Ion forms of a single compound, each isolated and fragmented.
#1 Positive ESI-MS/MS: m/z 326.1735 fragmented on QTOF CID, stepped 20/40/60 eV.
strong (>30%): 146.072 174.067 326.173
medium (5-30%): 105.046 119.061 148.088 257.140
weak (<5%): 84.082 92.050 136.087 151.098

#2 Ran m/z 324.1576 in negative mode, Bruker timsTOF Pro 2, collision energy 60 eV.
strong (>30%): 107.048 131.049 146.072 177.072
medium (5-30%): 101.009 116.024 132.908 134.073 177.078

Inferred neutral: 325.1662 from 326.1735 as [M+H]+; 325.1649 from 324.1576 as [M-H]-
- Molecular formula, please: C16H19N7O
- Fragment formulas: from the [M+H]+ precursor, 174.067 C9H8N3O+; 148.088 C8H10N3+; 146.072 C8H8N3+; 119.061 C7H7N2+; 105.046 C6H5N2+
- Translate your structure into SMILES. Cc1cc(C(=O)N2CCCCC2c2nc[nH]n2)c2cnn(C)c2n1
